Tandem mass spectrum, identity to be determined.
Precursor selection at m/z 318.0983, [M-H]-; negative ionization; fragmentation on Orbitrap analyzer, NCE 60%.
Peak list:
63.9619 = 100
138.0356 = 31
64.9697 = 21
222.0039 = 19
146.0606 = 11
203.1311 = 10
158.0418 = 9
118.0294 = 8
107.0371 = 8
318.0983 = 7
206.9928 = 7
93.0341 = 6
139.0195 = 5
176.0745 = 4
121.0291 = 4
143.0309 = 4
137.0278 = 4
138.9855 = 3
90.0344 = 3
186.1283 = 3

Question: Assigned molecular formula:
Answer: C14H19F2NO3S
Question: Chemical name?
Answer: N-cycloheptyl-4-(difluoromethoxy)benzenesulfonamide
Question: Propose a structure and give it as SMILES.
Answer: O=S(=O)(NC1CCCCCC1)c1ccc(OC(F)F)cc1
